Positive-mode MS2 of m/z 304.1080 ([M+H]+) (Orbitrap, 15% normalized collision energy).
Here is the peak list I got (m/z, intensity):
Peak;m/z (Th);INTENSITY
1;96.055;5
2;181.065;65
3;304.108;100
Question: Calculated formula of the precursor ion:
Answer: C18H14N3O2+
Question: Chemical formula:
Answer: C18H13N3O2
Question: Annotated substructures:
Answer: amide; benzene ring; pyrimidine
Question: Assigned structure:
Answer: O=C(Nc1ncccn1)C1c2ccccc2Oc2ccccc21
